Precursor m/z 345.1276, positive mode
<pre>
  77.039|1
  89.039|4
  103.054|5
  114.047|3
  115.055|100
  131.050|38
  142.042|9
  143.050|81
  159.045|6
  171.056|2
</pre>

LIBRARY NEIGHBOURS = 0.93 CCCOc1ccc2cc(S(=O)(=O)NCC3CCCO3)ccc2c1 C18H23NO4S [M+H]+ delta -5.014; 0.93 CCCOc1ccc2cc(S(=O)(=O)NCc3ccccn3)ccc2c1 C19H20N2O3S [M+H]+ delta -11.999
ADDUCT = [M+H]+
FORMULA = C18H20N2O3S
SMILES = CCCOc1ccc2cc(S(=O)(=O)n3nc(C)cc3C)ccc2c1
INSTRUMENT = Bruker timsTOF Pro 2
COLLISION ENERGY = 60 eV
CCS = 185.1
